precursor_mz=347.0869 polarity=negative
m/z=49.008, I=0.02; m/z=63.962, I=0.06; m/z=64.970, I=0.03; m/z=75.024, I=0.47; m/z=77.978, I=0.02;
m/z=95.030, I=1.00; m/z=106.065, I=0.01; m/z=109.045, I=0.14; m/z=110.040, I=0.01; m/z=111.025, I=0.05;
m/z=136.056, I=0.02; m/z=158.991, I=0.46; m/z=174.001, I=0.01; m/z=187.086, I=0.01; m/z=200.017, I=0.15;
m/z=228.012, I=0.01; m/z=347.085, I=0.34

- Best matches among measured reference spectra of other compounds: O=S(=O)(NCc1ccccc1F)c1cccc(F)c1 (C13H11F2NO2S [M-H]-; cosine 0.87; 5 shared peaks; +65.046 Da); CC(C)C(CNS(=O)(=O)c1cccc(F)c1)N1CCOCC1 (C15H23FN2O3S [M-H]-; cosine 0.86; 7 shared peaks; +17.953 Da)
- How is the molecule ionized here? [M-H]-
- Mass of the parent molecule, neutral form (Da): 348.0944
- Possible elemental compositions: C17H17FN2O3S (-0.6 ppm), C13H16N8S2 (+0.7 ppm), C12H17F5N2O2S (+3.1 ppm), C13H26Cl2O4S (+3.7 ppm), C12H21ClN6S2 (-4.6 ppm); 54 CHNOPSFCl formulas within 5 ppm
- Suggest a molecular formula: C17H17FN2O3S
- What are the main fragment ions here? 95.030 C6H4F-; 75.024 C6H3-; 64.970 HO2S-; 63.962 O2S-
- Seeing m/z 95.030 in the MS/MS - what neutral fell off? C11H12N2O3S
- Which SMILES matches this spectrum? c1c(F)cccc1S(=O)(=O)NC1CCN(c2ccc(C)cc2)C1=O
- Compound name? 3-FLUORO-N-[1-(4-METHYLPHENYL)-2-OXOPYRROLIDIN-3-YL]BENZENE-1-SULFONAMIDE
- MS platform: Orbitrap ID-X, MSn scans merged into one pseudo-MS2
- Which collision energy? NCE 20/30/40/60 merged
